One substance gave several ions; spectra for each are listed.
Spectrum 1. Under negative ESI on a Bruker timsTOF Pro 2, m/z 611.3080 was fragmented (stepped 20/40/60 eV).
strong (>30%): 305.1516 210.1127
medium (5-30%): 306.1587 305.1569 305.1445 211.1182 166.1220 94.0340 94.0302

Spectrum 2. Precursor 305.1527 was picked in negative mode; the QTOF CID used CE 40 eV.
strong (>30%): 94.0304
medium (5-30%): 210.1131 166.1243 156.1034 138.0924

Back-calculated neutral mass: 306.1576 from 611.3080 as [2M-H]-, 306.1600 from 305.1527 as [M-H]-.
1. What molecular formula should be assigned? C16H22N2O4
2. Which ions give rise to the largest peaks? from the [M-H]- precursor, 210.1131 C11H16NO3-; 166.1243 C10H16NO-; 156.1034 C8H14NO2-; 138.0924 C8H12NO-; 94.0304 C5H4NO-
3. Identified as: 3-{1-[3-(2-oxo-1,2-dihydropyridin-1-yl)propanoyl]piperidin-2-yl}propanoic acid
4. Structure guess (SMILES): O=C(O)CCC1CCCCN1C(=O)CCn1ccccc1=O
